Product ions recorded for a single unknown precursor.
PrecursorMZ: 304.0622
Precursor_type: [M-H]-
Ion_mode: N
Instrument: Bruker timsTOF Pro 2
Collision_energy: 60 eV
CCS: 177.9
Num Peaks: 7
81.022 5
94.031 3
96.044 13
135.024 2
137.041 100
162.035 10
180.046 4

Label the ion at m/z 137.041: C8H6FO-
Assigned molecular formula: C15H12FNO5
Chemical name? 5-{[(7-fluoro-2,3-dihydro-1-benzofuran-2-yl)formamido]methyl}furan-2-carboxylic acid
Structure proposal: O=C(O)c1ccc(CNC(=O)C2Cc3cccc(F)c3O2)o1
